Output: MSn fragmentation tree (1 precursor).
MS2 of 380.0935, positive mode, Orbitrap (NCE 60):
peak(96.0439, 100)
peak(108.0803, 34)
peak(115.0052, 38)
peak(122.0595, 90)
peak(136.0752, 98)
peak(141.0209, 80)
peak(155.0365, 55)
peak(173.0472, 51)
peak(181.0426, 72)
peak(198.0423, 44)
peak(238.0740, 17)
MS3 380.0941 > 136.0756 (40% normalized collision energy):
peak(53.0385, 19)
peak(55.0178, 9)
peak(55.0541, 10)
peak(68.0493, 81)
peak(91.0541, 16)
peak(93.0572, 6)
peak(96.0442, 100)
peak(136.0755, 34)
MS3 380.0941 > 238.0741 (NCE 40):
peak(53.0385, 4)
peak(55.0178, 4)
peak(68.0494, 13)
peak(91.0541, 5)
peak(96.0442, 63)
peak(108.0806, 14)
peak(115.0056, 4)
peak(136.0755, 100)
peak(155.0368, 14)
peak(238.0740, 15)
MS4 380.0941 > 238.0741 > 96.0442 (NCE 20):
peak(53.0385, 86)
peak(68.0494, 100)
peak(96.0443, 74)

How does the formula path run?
C16H19ClN5O2S+ -(C8H9ClN4OS)-> C8H10NO+
C16H19ClN5O2S+ -(C5H6N2OS)-> C11H13ClN3O+ -(C6H7ClN2)-> C5H6NO+
What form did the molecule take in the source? [M+H]+. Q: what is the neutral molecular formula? C16H18ClN5O2S. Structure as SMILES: Cc1cnc2n(c1=O)C(CC(=O)N1CC(Cn3cc(Cl)cn3)C1)CS2.
